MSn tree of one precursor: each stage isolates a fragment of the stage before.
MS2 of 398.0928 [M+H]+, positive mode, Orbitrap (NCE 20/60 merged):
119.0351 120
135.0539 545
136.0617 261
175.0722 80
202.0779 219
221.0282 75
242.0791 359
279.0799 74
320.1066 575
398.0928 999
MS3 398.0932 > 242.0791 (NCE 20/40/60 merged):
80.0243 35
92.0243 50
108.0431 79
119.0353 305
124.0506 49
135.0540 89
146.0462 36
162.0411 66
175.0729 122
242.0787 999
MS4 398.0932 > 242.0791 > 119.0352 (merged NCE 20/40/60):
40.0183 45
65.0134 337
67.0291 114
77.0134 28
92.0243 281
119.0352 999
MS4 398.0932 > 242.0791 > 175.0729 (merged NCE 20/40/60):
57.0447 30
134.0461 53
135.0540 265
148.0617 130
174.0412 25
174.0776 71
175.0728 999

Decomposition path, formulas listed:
C18H14ClFN7O+ -(C8H6ClF)-> C10H8N7O+ -(C5H5N3O)-> C5H3N4+
FORMULA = C18H13ClFN7O
SMILES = Cc1nn(-c2ncnc3nc[nH]c23)c2c1C(c1ccc(F)cc1Cl)CC(=O)N2
NAME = TM-N1324
